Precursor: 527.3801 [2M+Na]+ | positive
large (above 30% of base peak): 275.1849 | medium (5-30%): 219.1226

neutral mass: 252.1950
formula: C13H24N4O
smiles: CC(O)C1CCN(Cc2ncnn2C(C)(C)C)C1
instrument: Bruker timsTOF Pro 2
collision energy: 40 eV
ccs: 225.7
